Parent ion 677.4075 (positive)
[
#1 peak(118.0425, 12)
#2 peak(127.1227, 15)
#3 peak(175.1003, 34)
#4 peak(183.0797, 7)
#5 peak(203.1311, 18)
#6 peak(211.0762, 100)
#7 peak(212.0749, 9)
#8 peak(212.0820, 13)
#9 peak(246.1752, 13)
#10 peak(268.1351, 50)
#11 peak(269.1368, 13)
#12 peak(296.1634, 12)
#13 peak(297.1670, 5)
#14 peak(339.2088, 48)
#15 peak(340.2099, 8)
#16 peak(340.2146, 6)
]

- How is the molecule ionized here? [2M+H]+
- What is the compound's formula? C21H26N2O2
- Annotate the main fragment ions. 296.1634 C19H22NO2+, 268.1351 C17H18NO2+, 211.0762 C14H11O2+, 183.0797 C13H11O+, 127.1227 C7H15N2+
- Suggested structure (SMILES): CCN1CCCN(C(=O)c2ccc(COc3ccccc3)cc2)CC1
- Structure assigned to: 1-ethyl-4-[4-(phenoxymethyl)benzoyl]-1,4-diazepane
- Which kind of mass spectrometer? Bruker timsTOF Pro 2
- Energy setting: 60 eV
- Collision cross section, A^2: 264.5
